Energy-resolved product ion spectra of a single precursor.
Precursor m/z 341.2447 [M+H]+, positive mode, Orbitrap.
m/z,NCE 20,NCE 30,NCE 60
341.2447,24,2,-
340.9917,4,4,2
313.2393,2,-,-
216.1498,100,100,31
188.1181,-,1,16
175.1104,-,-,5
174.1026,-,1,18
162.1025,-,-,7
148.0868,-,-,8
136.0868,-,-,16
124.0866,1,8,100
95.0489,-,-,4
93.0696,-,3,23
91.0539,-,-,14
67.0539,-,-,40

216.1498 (C13H18N3+) rules the low-energy spectrum, and 124.0866 (C6H10N3+) rules the high-energy one.
Fragmentation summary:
216.1498 C13H18N3+, 188.1181 C11H14N3+, 174.1026 C10H12N3+, 136.0868 C7H10N3+, 124.0866 C6H10N3+, 93.0696 C7H9+, 91.0539 C7H7+, 67.0539 C5H7+
Which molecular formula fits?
C19H28N6
Translate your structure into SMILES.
Cc1cc(C)nc(N2C3CCC2CC(n2cc(C(C)(C)C)nn2)C3)n1
